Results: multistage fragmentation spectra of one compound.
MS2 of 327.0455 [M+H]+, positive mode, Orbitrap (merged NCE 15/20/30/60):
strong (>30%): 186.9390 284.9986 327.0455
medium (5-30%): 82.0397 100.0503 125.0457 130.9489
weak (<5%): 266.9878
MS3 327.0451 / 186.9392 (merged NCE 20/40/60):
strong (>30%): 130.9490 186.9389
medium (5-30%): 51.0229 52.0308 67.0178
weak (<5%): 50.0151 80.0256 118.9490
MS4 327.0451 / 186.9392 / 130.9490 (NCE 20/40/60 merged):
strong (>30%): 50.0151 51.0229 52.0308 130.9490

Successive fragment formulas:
C12H16BrN4O2+, minus C6H12N4 gives C6H4BrO2+, minus C2O2 gives C4H4Br+
Question: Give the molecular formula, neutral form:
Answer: C12H15BrN4O2
Question: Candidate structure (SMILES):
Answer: Cc1cc(Br)oc1C(=O)NCc1nncn1C(C)C
